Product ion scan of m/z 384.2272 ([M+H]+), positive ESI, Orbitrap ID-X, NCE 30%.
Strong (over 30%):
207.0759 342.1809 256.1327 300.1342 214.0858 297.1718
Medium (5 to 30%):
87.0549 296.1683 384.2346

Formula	C22H29N3O3
Groups	amide; benzene ring
Smiles	CC(Oc1ccc(C(=O)Nc2c(C(C)C)cccc2C(C)C)cc1)C(=O)NN
